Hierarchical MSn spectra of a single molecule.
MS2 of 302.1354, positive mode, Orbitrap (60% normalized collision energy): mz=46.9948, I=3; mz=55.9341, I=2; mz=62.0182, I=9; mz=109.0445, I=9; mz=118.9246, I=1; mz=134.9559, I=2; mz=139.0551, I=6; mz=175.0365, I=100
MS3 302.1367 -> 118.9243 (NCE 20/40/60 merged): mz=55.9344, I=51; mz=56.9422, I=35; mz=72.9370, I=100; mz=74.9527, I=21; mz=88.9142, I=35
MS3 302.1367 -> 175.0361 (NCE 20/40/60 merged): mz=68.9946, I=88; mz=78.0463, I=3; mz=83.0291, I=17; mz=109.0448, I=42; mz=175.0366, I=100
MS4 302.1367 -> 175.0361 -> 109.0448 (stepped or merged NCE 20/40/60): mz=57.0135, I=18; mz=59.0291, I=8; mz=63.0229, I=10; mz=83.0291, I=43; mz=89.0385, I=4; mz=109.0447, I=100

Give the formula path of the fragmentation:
C15H19F3NO2+ -(C7H13NO)-> C8H6F3O+
Adduct: [M+H]+
Formula: C15H18F3NO2
Smiles: OC1CC2CCC(C1)N2Cc1ccc(OC(F)(F)F)cc1
Name: 8-{[4-(trifluoromethoxy)phenyl]methyl}-8-azabicyclo[3.2.1]octan-3-ol
